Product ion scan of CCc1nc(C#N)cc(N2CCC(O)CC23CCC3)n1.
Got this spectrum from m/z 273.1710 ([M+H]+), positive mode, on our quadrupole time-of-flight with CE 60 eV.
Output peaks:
67.0290(0.16);77.0385(0.14);78.0336(0.08);79.0291(1.00);81.0445(0.03);91.0546(0.09);94.0403(0.08);105.0450(0.12);106.0402(0.82);132.0560(0.13);133.0636(0.06);134.0709(0.03);144.0548(0.04);149.0824(0.05);157.0643(0.06);160.0872(0.05);161.0826(0.47);170.0716(0.05);172.0871(0.07);184.0862(0.03)
